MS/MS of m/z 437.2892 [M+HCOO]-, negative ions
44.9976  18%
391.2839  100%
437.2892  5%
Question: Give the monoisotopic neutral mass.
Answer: 392.2927
Question: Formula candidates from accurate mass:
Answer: C25H41FS (-0.8 ppm), C18H41N4O3P (-1.6 ppm), C20H36N6O2 (+2.6 ppm), C24H40O4 (-4.2 ppm), C15H37ClN10 (+4.8 ppm); 11 CHNOPSFCl formulas within 5 ppm
Question: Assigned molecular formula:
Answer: C24H40O4
Question: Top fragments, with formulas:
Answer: 391.2839 C24H39O4-; 44.9976 CHO2-
Question: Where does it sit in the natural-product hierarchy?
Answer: Terpenoids > Steroids
Question: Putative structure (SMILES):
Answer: CC(CCC(=O)O)C1CCC2C3CC(O)C4CC(O)CCC4(C)C3CCC12C
Question: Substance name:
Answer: Hyodeoxycholic acid
Question: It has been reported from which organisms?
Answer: Mus musculus, Ginkgo biloba
Question: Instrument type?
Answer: Orbitrap ID-X
Question: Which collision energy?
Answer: NCE 15/20/60 merged
